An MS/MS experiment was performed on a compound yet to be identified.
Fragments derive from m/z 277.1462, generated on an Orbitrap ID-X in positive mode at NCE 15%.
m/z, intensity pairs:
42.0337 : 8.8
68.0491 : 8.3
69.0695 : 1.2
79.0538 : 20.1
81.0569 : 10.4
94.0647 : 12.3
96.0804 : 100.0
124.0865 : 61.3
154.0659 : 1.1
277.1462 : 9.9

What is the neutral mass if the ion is [M+H]+? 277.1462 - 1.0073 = 276.1389 Da.
7 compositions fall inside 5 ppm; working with C14H17FN4O (+1.0 ppm; RDBE 8).
Breaking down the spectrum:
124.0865 C6H10N3+, loss of C8H8FNO
68.0491 C4H6N+, loss of C10H12FN3O
Interpreted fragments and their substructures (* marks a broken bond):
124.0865 *C(C)(C)c1cn(C)nn1
Output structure Cc1ccc(F)cc1C(=O)NC(C)(C)c1cn(C)nn1, formula C14H17FN4O.
